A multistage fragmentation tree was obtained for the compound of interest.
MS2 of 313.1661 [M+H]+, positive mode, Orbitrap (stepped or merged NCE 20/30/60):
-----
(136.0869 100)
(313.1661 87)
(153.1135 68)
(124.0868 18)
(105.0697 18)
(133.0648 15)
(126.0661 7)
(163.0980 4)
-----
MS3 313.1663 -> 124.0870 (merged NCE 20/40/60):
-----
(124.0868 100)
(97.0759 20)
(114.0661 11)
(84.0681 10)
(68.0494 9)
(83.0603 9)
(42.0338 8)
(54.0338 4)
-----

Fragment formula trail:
C17H21N4O2+ -(C11H11NO2)-> C6H10N3+
- MolecularFormula: C17H20N4O2
- Structure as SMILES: O=C(NCCc1nnc2n1CCC2)C1CCOc2ccccc21
